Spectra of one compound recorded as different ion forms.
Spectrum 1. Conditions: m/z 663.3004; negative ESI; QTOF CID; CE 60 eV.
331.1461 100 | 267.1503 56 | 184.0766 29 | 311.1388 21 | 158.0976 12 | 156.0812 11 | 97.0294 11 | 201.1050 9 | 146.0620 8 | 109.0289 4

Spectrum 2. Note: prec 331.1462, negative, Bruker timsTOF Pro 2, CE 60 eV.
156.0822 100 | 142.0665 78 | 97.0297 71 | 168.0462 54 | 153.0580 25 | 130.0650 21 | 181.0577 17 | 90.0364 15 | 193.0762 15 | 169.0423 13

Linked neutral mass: 332.1538 from 663.3004 as [2M-H]-, 332.1535 from 331.1462 as [M-H]-
{"formula": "C18H21FN2O3", "fragments": "from the [2M-H]- precursor, 331.1461 C18H20FN2O3-; 311.1388 C18H19N2O3-; 267.1503 C17H19N2O-; 184.0766 C12H10NO-; 158.0976 C11H12N-", "smiles": "c1(CCC(=O)N2CCC(C(F)C(=O)O)C2)cn(C)c2ccccc12", "name": "2-fluoro-2-{1-[3-(1-methyl-1H-indol-3-yl)propanoyl]pyrrolidin-3-yl}acetic acid"}
